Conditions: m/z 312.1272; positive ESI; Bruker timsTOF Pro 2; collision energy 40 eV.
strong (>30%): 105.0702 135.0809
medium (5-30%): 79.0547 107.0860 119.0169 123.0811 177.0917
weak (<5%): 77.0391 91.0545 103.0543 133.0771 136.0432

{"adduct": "[M+H]+", "formula": "C15H21NO4S", "smiles": "Cc1cc(C)cc(OCCC(=O)NC2CCS(=O)(=O)C2)c1"}
